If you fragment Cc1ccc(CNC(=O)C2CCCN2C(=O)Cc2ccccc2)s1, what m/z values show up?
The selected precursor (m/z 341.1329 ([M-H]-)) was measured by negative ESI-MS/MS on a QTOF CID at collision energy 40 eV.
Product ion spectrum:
(97.0117 83)
(109.0093 4)
(109.0126 5)
(117.0359 12)
(125.0707 6)
(189.1035 9)
(190.1053 6)
(223.0895 100)
(224.0025 3)
(224.0304 3)
Collision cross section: 186.5
